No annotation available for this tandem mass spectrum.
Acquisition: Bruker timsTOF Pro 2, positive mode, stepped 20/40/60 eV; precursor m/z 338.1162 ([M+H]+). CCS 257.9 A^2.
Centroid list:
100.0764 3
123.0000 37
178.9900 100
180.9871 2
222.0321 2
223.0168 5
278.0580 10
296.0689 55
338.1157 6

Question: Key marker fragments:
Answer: 100.0764 = methylene-morpholinium
Question: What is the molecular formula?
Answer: C17H20ClNO4
Question: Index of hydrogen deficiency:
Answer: 8
Question: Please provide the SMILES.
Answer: CC(C)OCC1CN(C(=O)c2oc3ccccc3c2Cl)CCO1
